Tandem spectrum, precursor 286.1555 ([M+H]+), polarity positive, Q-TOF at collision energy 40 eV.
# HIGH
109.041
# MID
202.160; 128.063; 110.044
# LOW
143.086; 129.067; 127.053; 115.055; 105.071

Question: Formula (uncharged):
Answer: C16H19N3O2
Question: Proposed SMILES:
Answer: Cn1cc(C(=O)NCC2CCOC2c2ccccc2)cn1
